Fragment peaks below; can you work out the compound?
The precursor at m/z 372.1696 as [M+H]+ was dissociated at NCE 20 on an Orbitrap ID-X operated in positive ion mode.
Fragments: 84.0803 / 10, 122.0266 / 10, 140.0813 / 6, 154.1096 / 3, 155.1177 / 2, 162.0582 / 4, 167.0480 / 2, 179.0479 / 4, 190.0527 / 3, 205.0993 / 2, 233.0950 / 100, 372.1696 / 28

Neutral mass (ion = [M+H]+): 372.1696 - 1.0073 = 371.1623 Da.
36 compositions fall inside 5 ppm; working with C15H25N5O4S (-1.1 ppm; RDBE 6).
Interpreting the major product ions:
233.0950 C9H17N2O3S+, loss of C6H9N3O
179.0479 C5H11N2O3S+, loss of C10H15N3O
140.0813 C6H10N3O+, loss of C9H16N2O3S
122.0266 C3H8NO2S+, loss of C12H18N4O2
84.0803 C5H10N+, loss of C10H16N4O4S; tetrahydropyridinium (piperidine type)
Bond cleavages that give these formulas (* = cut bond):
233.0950 *C1CCCN(C(=O)CN(C)S(C)(=O)=O)C1
140.0813 *Oc1nccnc1N(C)C
122.0266 *CN(C)S(C)(=O)=O
84.0803 *C1CCCN(*)C1
In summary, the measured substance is CN(C)c1nccnc1OC1CCCN(C(=O)CN(C)S(C)(=O)=O)C1, of composition C15H25N5O4S.
